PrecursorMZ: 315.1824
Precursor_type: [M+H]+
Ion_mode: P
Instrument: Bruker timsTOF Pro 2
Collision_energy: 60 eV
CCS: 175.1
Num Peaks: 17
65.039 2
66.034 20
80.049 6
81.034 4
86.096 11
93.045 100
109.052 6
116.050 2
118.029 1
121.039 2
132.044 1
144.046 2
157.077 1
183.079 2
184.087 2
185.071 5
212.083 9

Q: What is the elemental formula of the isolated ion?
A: C17H23N4O2+
Q: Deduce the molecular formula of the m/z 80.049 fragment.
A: C5H6N+
Q: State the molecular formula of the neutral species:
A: C17H22N4O2
Q: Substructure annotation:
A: amide; tertiary amine; piperidine; furan
Q: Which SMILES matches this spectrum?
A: Cc1cnc(C(=O)NCC(c2ccco2)N2CCCCC2)cn1
